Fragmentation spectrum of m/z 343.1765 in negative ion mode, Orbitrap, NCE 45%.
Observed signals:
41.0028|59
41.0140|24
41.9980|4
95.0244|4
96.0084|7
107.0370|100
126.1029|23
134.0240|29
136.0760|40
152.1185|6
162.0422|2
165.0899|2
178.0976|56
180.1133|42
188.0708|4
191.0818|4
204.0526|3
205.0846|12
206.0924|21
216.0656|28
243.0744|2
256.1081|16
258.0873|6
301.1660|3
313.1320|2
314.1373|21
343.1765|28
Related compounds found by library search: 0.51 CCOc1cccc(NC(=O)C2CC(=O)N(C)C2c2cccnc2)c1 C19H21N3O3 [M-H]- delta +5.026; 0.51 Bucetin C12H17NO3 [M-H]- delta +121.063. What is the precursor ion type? [M-H]-. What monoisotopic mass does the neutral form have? 344.1848. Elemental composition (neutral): C18H24N4O3. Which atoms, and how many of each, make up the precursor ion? C18H23N4O3-. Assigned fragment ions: 180.1133 C9H14N3O-, 178.0976 C9H12N3O-, 41.0028 C2HO-. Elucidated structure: CCOc1ccc(NC(=O)C2CC(=O)NC(N3CCCCC3)=N2)cc1.
